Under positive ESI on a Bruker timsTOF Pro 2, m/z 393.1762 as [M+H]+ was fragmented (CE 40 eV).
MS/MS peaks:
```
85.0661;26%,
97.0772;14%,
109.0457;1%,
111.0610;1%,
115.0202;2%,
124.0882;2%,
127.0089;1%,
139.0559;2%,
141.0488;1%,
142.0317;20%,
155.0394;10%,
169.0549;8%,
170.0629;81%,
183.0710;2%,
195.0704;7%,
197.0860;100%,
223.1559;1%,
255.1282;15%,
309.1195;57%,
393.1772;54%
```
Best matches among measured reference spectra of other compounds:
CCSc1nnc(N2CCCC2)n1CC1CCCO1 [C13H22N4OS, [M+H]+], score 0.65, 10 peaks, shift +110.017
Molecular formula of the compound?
C19H25FN4O2S
For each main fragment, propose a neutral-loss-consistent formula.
309.1195 C14H18FN4OS+, 197.0860 C8H13N4S+, 195.0704 C8H11N4S+, 85.0661 C5H9O+
SMILES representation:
O(CCSc1nnc(N2CCCC2)n1CC1CCCO1)c1ccc(F)cc1
